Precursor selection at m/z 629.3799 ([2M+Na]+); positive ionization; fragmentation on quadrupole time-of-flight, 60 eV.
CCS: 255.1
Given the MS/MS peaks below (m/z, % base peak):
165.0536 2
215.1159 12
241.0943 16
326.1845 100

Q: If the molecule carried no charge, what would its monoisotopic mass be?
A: 303.1947
Q: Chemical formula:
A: C17H25N3O2
Q: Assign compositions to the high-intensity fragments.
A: 326.1845 C17H25N3NaO2+, 241.0943 C12H14N2NaO2+, 215.1159 C11H16N2NaO+
Q: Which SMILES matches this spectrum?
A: Cc1cc(C)c(NC(=O)CNC(=O)NC2CCCC2)c(C)c1
